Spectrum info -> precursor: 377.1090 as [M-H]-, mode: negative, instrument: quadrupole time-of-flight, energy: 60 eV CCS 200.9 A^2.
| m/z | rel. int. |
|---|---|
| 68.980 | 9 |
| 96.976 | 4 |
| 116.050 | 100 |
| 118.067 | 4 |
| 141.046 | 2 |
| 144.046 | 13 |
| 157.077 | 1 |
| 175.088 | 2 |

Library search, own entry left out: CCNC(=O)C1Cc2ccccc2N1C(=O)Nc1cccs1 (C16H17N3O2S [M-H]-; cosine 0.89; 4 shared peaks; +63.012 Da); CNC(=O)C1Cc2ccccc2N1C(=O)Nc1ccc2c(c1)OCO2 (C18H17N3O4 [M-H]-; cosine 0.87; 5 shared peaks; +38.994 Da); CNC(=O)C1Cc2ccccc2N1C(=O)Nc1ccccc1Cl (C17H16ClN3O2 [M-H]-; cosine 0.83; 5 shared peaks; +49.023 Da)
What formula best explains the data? C20H18N4O2S
Main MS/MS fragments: 144.046 C9H6NO-, 118.067 C8H8N-, 116.050 C8H6N-, 68.980 C3HS-
SMILES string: CNC(=O)C1Cc2ccccc2N1C(=O)Cc1csc(-c2cccnc2)n1
Common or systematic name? N-methyl-1-{2-[2-(pyridin-3-yl)-1,3-thiazol-4-yl]acetyl}-2,3-dihydro-1H-indole-2-carboxamide
